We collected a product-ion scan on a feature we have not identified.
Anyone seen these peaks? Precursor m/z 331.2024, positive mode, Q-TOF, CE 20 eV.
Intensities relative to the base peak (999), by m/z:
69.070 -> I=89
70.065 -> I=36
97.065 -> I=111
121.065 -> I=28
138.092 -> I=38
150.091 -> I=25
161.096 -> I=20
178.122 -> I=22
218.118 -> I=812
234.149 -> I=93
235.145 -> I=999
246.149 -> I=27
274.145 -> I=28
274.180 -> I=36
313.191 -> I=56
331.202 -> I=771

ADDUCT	[M+H]+
NEUTRAL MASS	330.1943
PRECURSOR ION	C19H27N2O3+
FRAGMENTS	313.191 C19H25N2O2+; 235.145 C13H19N2O2+; 234.149 C14H20NO2+; 218.118 C13H16NO2+; 138.092 C8H12NO+; 97.065 C6H9O+; 70.065 C4H8N+; 69.070 C5H9+
NEUTRAL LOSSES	H2O (water) to 313.191
FORMULA	C19H26N2O3
RDBE	8
GROUPS	amide; benzene ring
NAME	N-(2-{4-[(cyclopropylcarbamoyl)methoxy]phenyl}ethyl)-3-methylcyclobutane-1-carboxamide
SMILES	CC1CC(C(=O)NCCc2ccc(OCC(=O)NC3CC3)cc2)C1
